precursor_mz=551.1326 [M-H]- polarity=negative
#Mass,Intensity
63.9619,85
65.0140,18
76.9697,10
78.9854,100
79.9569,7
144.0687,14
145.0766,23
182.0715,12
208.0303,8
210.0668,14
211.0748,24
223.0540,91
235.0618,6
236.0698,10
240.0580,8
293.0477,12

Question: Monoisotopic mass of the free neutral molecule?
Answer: 552.1391
Question: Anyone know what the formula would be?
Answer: C26H22F2N6O4S
Question: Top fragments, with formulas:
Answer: 145.0766 C9H9N2-, 78.9854 CH3O2S-, 76.9697 CHO2S-, 65.0140 C3HN2-, 63.9619 O2S-
Question: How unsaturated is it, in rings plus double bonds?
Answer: 18
Question: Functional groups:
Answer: ketone; aniline nitrogen; sulfonamide; benzene ring; pyridine; indole; pyrazole
Question: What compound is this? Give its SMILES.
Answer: Cc1cc2cc(C(=O)c3cnn(-c4cnc(Oc5c(F)cccc5F)cc4C)c3N)[nH]c2cc1NS(C)(=O)=O
Question: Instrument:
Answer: Orbitrap ID-X
Question: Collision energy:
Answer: 60% (normalized)
